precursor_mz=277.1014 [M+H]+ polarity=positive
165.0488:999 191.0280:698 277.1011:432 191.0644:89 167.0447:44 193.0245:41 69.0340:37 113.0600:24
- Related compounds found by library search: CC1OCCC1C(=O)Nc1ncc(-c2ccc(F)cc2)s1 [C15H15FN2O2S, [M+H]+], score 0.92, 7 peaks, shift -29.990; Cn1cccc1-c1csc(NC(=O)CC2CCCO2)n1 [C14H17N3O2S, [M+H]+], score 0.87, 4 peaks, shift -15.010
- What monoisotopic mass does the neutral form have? 276.0932
- Formula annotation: C14H16N2O2S
- Assign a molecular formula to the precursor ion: C14H17N2O2S+
- For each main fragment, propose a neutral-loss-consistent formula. 191.0644 C10H11N2S+, 191.0280 C9H7N2OS+, 165.0488 C8H9N2S+
- Functional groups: benzene ring, thiazole
- Top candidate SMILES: CC1OCCC1C(=O)N=c1sc2ccccc2n1C
- Name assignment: 2-methyl-N-(3-methyl-2,3-dihydro-1,3-benzothiazol-2-ylidene)oxolane-3-carboxamide
- MS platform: Bruker timsTOF Pro 2
- Which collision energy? 20 eV
- Collision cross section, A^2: 158.3
